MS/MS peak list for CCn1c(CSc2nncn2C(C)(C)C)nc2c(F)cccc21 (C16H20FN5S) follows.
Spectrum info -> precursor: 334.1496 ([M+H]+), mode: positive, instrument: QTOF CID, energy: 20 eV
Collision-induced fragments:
Peak m/z:
334.1511 278.0873 209.0548 177.0829
INTENSITY:
13 100 24 28
assignment:
[C16H21FN5S+] [C12H13FN5S+] [C10H10FN2S+] [C10H10FN2+]
Ion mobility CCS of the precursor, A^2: 175.5
